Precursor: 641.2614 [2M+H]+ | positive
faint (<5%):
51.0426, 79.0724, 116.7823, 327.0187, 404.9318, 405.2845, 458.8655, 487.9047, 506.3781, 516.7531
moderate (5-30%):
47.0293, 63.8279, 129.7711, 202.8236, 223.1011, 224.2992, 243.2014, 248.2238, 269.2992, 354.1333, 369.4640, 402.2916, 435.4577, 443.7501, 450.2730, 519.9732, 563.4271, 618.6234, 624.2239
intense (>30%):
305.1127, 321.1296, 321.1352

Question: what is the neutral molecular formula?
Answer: C18H16N4O2
Question: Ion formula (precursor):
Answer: C36H33N8O4+
Question: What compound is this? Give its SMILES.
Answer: NC(=O)C1Cc2ccccc2CN1C(=O)c1ccc2cc[nH]c2n1
Question: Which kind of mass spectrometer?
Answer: Bruker timsTOF Pro 2
Question: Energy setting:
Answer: 20 eV
Question: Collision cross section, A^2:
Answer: 229.1
